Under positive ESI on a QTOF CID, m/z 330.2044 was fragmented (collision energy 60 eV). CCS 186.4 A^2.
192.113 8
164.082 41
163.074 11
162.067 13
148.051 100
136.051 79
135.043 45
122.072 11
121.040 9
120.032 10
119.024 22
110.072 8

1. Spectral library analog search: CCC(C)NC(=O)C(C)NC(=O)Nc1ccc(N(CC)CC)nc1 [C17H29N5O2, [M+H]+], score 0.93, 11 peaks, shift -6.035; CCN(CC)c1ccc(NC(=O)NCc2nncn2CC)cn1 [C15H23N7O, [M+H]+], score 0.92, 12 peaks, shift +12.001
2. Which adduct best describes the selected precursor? [M+H]+
3. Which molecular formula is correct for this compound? C16H23N7O
4. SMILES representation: C(=O)(NCc1nncn1C1CC1)Nc1ccc(N(CC)CC)nc1
